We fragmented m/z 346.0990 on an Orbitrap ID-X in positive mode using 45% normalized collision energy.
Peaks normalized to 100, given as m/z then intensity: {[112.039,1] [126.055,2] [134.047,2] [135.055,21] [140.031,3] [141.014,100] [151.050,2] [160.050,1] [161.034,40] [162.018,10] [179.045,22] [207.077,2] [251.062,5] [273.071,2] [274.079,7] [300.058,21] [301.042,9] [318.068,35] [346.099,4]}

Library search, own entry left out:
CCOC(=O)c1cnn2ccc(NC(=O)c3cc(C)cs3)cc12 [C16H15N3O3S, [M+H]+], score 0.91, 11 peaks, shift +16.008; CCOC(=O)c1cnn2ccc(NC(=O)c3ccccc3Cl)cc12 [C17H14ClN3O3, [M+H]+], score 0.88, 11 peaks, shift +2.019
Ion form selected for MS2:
[M+H]+
Formula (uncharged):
C17H13F2N3O3
Assigned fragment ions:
318.068 C15H10F2N3O3+; 300.058 C15H8F2N3O2+; 161.034 C8H5N2O2+; 141.014 C7H3F2O+; 135.055 C7H7N2O+
Can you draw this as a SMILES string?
CCOC(=O)c1cnn2ccc(NC(=O)c3c(F)cccc3F)cc12
